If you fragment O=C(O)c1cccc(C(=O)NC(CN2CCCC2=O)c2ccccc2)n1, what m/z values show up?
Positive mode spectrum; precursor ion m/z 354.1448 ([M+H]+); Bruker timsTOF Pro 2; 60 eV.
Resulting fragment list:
120.081/100 (C8H10N+)
91.055/89 (C7H7+)
69.034/67 (C4H5O+)
105.071/54 (C8H9+)
103.055/54 (C8H7+)
132.081/46 (C9H10N+)
130.066/45 (C9H8N+)
170.097/44 (C12H12N+)
Ion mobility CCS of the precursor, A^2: 183.3
